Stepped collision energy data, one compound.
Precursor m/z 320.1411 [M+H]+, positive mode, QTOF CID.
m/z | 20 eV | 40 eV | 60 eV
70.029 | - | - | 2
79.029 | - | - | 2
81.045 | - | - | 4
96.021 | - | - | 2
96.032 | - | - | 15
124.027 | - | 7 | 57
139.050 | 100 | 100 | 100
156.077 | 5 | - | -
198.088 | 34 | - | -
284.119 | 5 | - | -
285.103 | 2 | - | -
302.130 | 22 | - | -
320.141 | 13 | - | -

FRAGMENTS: 302.130 C16H17FN3O2+; 198.088 C8H12N3O3+; 139.050 C6H7N2O2+; 124.027 C5H4N2O2+; 96.032 C4H4N2O+
FORMULA: C16H18FN3O3
SMILES: COc1cc(C(=O)N2CC(O)CC2c2cccc(F)c2)nn1C
